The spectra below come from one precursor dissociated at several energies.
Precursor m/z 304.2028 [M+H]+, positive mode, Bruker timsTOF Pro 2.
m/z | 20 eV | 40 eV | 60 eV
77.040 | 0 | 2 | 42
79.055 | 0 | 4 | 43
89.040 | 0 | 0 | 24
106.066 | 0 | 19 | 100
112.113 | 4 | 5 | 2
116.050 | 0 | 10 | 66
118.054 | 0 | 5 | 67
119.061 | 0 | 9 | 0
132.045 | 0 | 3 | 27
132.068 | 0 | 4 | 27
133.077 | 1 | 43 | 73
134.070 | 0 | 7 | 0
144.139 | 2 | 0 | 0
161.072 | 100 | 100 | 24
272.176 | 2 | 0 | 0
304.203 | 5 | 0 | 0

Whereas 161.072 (C9H9N2O+) is the most intense fragment under gentle conditions, 106.066 (C7H8N+) prevails under harsh ones.
Main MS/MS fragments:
161.072 C9H9N2O+; 133.077 C8H9N2+; 132.068 C8H8N2+; 132.045 C8H6NO+; 118.054 C7H6N2+; 106.066 C7H8N+; 79.055 C6H7+; 77.040 C6H5+
Give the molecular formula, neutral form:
C17H25N3O2
In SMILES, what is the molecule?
COC1(CNCc2c[nH]nc2-c2ccc(C)o2)CCCCC1
